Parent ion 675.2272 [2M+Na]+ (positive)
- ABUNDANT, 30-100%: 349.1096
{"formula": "C17H18N4OS", "fragments": "349.1096 C17H18N4NaOS+", "instrument": "Bruker timsTOF Pro 2", "collision_energy": "20 eV", "ccs": "247.5"}
